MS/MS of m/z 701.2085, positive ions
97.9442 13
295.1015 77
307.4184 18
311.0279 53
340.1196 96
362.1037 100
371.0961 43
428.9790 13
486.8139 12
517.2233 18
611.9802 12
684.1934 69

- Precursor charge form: [2M+Na]+
- Predicted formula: C14H17F4NO4
- Suggested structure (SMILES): FC(F)(COc1ccc(OC)cc1C(=O)NCC(C)O)C(F)F
- Instrument: Bruker timsTOF Pro 2
- Which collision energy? 20 eV
- Collision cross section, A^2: 236.1
